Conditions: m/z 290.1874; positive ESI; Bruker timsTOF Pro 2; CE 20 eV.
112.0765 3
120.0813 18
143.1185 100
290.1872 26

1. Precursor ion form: [M+H]+
2. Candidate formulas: C9H23N9S (+1.4 ppm), C14H28NO3P (-1.9 ppm), C15H28ClNO2 (-2.5 ppm), C16H23N3O2 (+3.8 ppm), C13H24F5N (-9.6 ppm); 11 CHNOPSFCl formulas within 10 ppm
3. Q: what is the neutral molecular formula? C16H23N3O2
4. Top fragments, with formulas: 143.1185 C7H15N2O+; 120.0813 C8H10N+
5. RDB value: 7
6. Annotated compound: 1-(2-amino-3-phenylpropanoyl)-N-methylpiperidine-3-carboxamide
7. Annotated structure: CNC(=O)C1CCCN(C(=O)C(N)Cc2ccccc2)C1
